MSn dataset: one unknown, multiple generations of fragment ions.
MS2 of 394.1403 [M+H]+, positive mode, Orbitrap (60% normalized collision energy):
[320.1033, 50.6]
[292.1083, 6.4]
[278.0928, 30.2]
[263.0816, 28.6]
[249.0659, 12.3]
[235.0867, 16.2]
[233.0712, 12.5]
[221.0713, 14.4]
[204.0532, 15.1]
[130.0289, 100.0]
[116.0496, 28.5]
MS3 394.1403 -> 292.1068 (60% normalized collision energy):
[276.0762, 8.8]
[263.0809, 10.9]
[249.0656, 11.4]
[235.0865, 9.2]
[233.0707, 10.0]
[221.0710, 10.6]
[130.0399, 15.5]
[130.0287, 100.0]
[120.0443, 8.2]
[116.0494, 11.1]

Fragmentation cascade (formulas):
C21H20N3O5+ -(C4H6O3)-> C17H14N3O2+
Write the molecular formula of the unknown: C21H19N3O5. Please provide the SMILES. CCOC(=O)Cn1nc(-c2ccc3c(c2)N(C)C(=O)CO3)c2ccccc2c1=O.
